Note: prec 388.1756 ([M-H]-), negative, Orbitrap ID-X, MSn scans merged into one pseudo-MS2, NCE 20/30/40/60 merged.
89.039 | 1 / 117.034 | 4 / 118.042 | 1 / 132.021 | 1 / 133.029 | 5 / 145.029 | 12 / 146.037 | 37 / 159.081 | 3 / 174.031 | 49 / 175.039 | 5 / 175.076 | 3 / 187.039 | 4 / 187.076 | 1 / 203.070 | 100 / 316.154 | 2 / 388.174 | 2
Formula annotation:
C21H27NO6
Identify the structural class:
Carboxylic acids and derivatives
What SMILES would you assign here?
CCCc1cc(=O)oc2cc(OC(C)C(=O)NC(CC(C)C)C(=O)O)ccc12
